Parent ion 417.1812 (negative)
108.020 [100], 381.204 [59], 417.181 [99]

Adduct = [M+Cl]-
Formula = C20H26N6O2
Rdbe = 11
Smiles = O=C(Nc1cnn(Cc2ccncc2)c1)C1CCCN(C(=O)N2CCCC2)C1
Instrument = Orbitrap ID-X
Collision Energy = stepped or merged NCE 15/20/60
